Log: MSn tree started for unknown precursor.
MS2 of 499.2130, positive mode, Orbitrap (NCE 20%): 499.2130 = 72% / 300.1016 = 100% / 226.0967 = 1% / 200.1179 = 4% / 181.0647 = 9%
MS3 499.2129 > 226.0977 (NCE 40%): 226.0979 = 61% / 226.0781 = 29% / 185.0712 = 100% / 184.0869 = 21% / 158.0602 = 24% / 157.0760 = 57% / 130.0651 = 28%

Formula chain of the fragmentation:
C32H27N4O2+ -(C19H15NO)-> C13H12N3O+
1. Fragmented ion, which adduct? [M+H]+
2. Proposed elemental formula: C32H26N4O2
3. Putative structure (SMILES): Cc1nc2c([nH]1)CCN(C(=O)c1ccc(NC(=O)c3ccccc3-c3ccccc3)cc1)c1ccccc1-2
4. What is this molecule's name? Conivaptan
